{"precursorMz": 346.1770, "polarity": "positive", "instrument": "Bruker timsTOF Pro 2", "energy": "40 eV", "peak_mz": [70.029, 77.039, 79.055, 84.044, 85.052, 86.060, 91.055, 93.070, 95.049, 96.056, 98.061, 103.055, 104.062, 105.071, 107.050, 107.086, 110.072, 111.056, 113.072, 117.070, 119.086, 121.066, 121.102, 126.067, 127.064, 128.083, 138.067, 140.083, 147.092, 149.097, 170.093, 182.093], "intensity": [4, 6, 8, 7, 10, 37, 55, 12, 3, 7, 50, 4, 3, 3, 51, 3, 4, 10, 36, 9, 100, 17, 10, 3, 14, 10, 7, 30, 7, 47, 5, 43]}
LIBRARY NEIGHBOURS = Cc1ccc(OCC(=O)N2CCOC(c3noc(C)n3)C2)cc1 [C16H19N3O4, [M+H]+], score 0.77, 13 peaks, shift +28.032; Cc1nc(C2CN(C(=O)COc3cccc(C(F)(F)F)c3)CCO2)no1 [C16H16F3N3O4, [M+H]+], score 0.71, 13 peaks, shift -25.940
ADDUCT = [M+H]+
CANDIDATE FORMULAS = C10H25ClFN7O3 (+1.7 ppm), C18H23N3O4 (+2.5 ppm), C11H28FN5O2S2 (+8.3 ppm), C14H25FN5O2P (-9.5 ppm); 48 CHNOPSFCl formulas within 10 ppm
FORMULA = C18H23N3O4
DIAGNOSTIC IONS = 91.055 = benzyl/tropylium
GROUPS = amide, benzene ring, morpholine
NAME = 1-[2-(5-methyl-1,2,4-oxadiazol-3-yl)morpholin-4-yl]-2-[3-(propan-2-yl)phenoxy]ethan-1-one
SMILES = Cc1nc(C2CN(C(=O)COc3cccc(C(C)C)c3)CCO2)no1
